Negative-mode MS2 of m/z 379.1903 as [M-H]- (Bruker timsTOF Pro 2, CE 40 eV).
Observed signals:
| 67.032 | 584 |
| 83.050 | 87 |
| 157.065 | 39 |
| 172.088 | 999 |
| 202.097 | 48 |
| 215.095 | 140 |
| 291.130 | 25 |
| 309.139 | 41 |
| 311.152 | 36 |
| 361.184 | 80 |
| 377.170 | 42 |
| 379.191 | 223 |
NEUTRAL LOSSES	H2O (water) to 361.184
FORMULA	C20H24N6O2
SMILES	CN(C)c1ncnc2cc(C(=O)NC3CC(Cn4cccn4)CC3O)ccc12
NAME	rac-4-(dimethylamino)-N-[(1R,2R)-2-hydroxy-4-[(1H-pyrazol-1-yl)methyl]cyclopentyl]quinazoline-7-carboxamide
